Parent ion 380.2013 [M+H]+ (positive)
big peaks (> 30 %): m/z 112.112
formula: C19H29N3O3S
smiles: CN1CCCCC1CN1CCN(S(=O)(=O)c2cccc3c2OCC3)CC1
instrument: Bruker timsTOF Pro 2
collision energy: 40 eV
ccs: 186.0
